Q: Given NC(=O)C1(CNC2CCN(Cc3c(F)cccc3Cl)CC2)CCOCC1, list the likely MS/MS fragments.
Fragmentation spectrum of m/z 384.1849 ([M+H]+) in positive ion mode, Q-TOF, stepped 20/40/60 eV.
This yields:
intense [30-100%] at m/z 143.0065 [C7H5ClF+] 226.0799 [C12H14ClFN+] 384.1856 [C19H28ClFN3O2+].
moderate [5-30%] at m/z 198.0487 [C10H10ClFN+] 255.1067 [C13H17ClFN2+].
faint [0-5%] at m/z 172.0328 [C8H8ClFN+] 224.0642 [C12H12ClFN+].
CCS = 182.6
